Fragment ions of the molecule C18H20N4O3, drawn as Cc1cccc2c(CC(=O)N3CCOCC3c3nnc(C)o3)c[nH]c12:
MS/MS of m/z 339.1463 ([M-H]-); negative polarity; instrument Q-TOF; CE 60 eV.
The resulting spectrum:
145.052:6 144.082:100 142.068:94 130.067:25 130.064:14 129.058:26 81.046:47 81.034:13
